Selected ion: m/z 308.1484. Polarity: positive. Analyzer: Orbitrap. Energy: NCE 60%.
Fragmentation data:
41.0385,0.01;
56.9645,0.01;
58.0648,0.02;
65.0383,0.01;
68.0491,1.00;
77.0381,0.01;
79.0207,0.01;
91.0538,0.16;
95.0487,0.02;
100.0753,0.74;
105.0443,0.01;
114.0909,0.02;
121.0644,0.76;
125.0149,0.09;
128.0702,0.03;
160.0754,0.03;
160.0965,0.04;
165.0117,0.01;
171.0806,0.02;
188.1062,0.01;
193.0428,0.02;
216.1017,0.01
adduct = [M+H]+
candidate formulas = C17H22FNOS (+1.7 ppm), C16H21NO5 (-2.8 ppm), C12H17F4N5 (-2.9 ppm); 10 CHNOPSFCl formulas within 5 ppm
formula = C16H21NO5
diagnostic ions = 91.0538 = benzyl/tropylium
groups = ester, amide, methoxy, benzene ring, pyrrolidine
smiles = C1C(OC)CC(C(=O)OC)N1C(=O)Cc1cccc(OC)c1
